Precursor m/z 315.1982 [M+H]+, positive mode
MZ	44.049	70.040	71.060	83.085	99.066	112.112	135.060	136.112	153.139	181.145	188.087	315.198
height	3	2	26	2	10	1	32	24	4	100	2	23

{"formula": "C18H23FN4", "groups": "secondary amine, benzene ring, aryl fluoride", "smiles": "Fc1cccc2c1CCC2n1cc(CNC2CCCCC2)nn1", "instrument": "Orbitrap ID-X", "collision_energy": "NCE 20"}
